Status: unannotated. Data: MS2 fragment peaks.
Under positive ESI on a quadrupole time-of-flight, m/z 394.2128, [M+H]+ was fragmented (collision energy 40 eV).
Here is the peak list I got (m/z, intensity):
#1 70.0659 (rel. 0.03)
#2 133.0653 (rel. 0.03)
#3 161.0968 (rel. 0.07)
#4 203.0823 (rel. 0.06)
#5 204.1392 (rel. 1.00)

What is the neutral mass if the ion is [M+H]+? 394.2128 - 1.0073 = 393.2055 Da.
62 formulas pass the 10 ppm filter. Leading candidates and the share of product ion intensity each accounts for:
C23H27N3O3 +0.7 ppm, 100%
C16H27N9OS -1.0 ppm, 100%
C13H25F2N9O3 +1.7 ppm, 100%
C20H28FN3O4 -2.2 ppm, 100%
Equal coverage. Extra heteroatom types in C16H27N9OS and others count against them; C23H27N3O3 stands (+0.7 ppm, RDBE 12).
Interpretation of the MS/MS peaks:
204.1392 C13H18NO+, loss of C10H10N2O2
203.0823 C11H11N2O2+, loss of C12H17NO
161.0968 C11H13O+, loss of C12H15N3O2
133.0653 C9H9O+, loss of C14H19N3O2
Structural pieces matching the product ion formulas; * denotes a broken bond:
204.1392 *CN1CCC(c2cccc(OC)c2)CC1
203.0823 *Cc1nc2cc(C(=O)O)ccc2n1CC
So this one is 1-ethyl-2-{[4-(3-methoxyphenyl)piperidin-1-yl]methyl}-1H-1,3-benzodiazole-5-carboxylic acid, C23H27N3O3, with SMILES CCn1c(CN2CCC(c3cccc(OC)c3)CC2)nc2cc(C(=O)O)ccc21.
